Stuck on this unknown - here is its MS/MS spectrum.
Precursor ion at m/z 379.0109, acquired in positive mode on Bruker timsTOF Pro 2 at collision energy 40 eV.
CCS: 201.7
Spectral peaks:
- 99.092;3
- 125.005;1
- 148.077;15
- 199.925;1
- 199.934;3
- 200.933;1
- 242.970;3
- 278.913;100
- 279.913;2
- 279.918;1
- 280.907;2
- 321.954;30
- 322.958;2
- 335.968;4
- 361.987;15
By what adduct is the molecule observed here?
[M+H]+
MolecularFormula:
C13H16BrFN2O3S
Propose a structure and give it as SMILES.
CC1CN(C(=O)c2cc(Br)cc(S(C)(=O)=O)c2F)CCN1
